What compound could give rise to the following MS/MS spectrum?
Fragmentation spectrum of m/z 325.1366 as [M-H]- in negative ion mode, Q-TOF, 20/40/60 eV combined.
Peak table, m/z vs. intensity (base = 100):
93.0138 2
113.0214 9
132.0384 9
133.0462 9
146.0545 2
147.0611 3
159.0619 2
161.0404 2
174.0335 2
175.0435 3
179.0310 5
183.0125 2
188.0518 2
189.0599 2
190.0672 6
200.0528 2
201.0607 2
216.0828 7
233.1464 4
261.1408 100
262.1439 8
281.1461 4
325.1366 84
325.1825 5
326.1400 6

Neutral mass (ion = [M-H]-): 325.1366 + 1.0073 = 326.1439 Da.
Within 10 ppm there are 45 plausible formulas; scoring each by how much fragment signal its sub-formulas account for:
C16H20F2N2O3 -1.0 ppm, 95%
C19H19FN2O2 +2.5 ppm, 88%
C9H17F3N8O2 +3.7 ppm, 87%
C11H18N8O4 -3.8 ppm, 92%
C12H16F2N8O +7.2 ppm, 89%
Fragment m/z 175.0435 (C10H6FNO-) is derivable from C16H20F2N2O3 only; C11H18N8O4 lacks the atoms for it.
Chosen: C16H20F2N2O3. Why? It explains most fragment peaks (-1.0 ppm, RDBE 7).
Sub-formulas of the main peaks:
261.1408 C15H18FN2O-, loss of CHFO2
216.0828 C13H11FNO-, loss of C3H8FNO2
190.0672 C11H9FNO-, loss of C5H10FNO2
179.0310 C10H5F2O-, loss of C6H14N2O2
133.0462 C9H6F-, loss of C7H13FN2O3
132.0384 C9H5F-, loss of C7H14FN2O3
113.0214 C6H3F2-, loss of C10H16N2O3
For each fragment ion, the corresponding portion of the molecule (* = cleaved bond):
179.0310 *C(=O)C1CC1c1cccc(F)c1F
113.0214 *c1cccc(F)c1F
Match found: C16H20F2N2O3 / CN(C)CCN(CC(=O)O)C(=O)C1CC1c1cccc(F)c1F
